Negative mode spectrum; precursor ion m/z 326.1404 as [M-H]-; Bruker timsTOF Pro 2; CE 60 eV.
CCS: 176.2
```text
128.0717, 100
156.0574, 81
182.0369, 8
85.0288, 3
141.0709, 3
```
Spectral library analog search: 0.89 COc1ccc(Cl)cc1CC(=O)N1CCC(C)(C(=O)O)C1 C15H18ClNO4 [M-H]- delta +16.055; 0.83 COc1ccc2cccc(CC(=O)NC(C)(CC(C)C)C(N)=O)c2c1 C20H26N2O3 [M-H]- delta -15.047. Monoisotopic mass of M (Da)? 327.1471. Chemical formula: C19H21NO4. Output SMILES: COc1ccc2cccc(CC(=O)N3CCC(C)(C(=O)O)C3)c2c1.
